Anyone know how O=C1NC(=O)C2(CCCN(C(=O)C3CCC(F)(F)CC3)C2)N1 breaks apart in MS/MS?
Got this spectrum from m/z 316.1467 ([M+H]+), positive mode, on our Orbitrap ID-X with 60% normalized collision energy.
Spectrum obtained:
55.0540 ... 0.06
70.0647 ... 0.04
79.0538 ... 0.44
95.0488 ... 0.05
99.0184 ... 0.05
99.0600 ... 1.00
109.0383 ... 0.04
109.0446 ... 0.08
125.0706 ... 0.05
141.0654 ... 0.12
153.0656 ... 0.04
170.0921 ... 0.17
